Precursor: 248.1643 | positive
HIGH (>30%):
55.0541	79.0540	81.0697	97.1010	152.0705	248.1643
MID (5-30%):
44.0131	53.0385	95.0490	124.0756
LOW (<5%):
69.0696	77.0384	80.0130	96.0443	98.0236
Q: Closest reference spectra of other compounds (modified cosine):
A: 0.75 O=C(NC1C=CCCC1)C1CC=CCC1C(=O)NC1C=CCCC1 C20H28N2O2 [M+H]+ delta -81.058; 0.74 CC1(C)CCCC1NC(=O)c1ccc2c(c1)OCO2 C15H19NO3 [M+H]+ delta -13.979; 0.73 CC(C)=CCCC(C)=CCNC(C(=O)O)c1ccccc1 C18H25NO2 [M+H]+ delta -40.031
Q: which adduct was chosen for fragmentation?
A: [M+H-H2O]+
Q: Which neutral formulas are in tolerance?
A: C13H25F2NS (0.0 ppm), C15H23NO3 (-0.8 ppm), C10H24ClN5O (+2.5 ppm), C8H23N7OS (-3.4 ppm); 5 CHNOPSFCl formulas within 5 ppm
Q: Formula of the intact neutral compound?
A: C15H23NO3
Q: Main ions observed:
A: 152.0705 C8H10NO2+, 81.0697 C6H9+, 55.0541 C4H7+
Q: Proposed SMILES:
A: CC1CCC(NC(=O)C2CC=CCC2C(=O)O)CC1
Q: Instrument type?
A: Orbitrap ID-X, MSn scans merged into one pseudo-MS2
Q: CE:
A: merged NCE 20/30/40/60
